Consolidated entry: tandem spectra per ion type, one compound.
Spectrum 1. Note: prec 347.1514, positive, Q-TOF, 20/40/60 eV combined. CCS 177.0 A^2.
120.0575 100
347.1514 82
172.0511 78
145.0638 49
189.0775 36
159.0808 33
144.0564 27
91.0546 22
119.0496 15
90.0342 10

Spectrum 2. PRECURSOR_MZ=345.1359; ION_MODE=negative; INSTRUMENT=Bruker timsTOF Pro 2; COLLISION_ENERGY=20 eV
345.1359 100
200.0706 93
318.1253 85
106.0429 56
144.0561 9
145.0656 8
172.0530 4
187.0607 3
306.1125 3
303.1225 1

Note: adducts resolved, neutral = 346.1441 from 347.1514 as [M+H]+; 346.1432 from 345.1359 as [M-H]-.
{"formula": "C20H18N4O2", "fragments": "from the [M-H]- precursor, 200.0706 C12H10NO2-, 172.0530 C9H6N3O-, 145.0656 C10H9O-, 144.0561 C8H6N3-", "name": "N-{2-[4-(prop-2-yn-1-yloxy)phenyl]ethyl}-3-(1H-1,2,4-triazol-1-yl)benzamide", "smiles": "C#CCOc1ccc(CCNC(=O)c2cccc(-n3cncn3)c2)cc1"}
